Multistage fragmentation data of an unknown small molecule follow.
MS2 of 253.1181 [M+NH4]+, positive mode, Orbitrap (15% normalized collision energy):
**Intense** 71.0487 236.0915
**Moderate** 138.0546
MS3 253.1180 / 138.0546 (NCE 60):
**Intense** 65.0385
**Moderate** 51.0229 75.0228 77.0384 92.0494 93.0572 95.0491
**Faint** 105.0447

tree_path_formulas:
C12H17N2O4+, minus C5H9NO2 gives C7H8NO2+
formula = C12H13NO4
smiles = O=C(O)c1cccc(NC(=O)C2CCCO2)c1
